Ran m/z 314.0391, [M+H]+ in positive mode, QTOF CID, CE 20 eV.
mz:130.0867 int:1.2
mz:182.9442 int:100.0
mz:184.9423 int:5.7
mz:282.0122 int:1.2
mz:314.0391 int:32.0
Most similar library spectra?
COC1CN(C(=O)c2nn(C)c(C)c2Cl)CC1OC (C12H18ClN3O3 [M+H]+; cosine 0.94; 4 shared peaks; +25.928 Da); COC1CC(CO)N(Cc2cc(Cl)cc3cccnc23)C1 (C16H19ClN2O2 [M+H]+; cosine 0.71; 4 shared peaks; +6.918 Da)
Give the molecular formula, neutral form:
C13H16BrNO3
What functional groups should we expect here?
amide; methoxy; benzene ring; pyrrolidine; aryl bromide
Assigned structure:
COC1CN(C(=O)c2ccccc2Br)CC1OC
